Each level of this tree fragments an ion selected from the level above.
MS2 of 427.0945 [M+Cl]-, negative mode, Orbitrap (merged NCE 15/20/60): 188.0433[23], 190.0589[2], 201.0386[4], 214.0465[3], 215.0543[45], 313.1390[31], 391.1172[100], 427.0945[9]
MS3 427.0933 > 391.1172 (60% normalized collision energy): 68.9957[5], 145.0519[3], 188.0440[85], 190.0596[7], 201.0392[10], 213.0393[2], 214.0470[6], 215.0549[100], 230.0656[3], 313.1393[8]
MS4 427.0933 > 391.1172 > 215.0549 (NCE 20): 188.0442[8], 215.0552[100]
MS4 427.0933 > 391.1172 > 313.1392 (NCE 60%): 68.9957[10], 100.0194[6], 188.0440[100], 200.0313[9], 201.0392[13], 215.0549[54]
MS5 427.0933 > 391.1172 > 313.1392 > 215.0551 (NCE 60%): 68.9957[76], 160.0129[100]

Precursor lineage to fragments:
C14H19ClF3N6O2S- -(ClH)-> C14H18F3N6O2S- -(C6H12N2O2S)-> C8H6F3N4-
C14H19ClF3N6O2S- -(ClH)-> C14H18F3N6O2S- -(CH2O2S)-> C13H16F3N6- -(C5H10N2)-> C8H6F3N4-
{"formula": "C14H19F3N6O2S", "smiles": "Cc1c(NCC2CCCN2S(C)(=O)=O)nn2c(C(F)(F)F)nnc2c1C"}
